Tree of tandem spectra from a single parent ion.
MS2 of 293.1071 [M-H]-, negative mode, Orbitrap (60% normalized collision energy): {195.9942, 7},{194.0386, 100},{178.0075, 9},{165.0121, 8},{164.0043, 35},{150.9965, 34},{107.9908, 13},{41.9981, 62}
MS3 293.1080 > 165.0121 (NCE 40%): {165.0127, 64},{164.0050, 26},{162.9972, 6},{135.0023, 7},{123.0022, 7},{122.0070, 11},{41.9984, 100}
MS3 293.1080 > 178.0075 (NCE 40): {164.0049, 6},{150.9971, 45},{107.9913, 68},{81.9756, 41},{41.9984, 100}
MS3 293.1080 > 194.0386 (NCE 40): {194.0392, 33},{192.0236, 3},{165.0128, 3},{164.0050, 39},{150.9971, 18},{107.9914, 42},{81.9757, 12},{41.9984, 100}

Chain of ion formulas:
C13H17N4O2S- -(C6H12N2O)-> C7H5N2OS-
C13H17N4O2S- -(C6H13NO)-> C7H4N3OS-
C13H17N4O2S- -(C5H9NO)-> C8H8N3OS-
Question: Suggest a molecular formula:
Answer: C13H18N4O2S
Question: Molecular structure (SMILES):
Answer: O=c1nc(CN(C)C(=O)C(N)CCC)[nH]c2ccsc12
